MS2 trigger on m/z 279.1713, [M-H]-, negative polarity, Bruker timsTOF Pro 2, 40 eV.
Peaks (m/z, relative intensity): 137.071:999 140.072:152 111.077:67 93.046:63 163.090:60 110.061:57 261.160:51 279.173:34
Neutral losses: H2O (water) to 261.160. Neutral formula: C15H24N2O3. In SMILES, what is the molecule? Cc1ccc(C(=O)NC(CCO)C2CCOCC2)n1C. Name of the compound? N-[3-hydroxy-1-(oxan-4-yl)propyl]-1,5-dimethyl-1H-pyrrole-2-carboxamide.
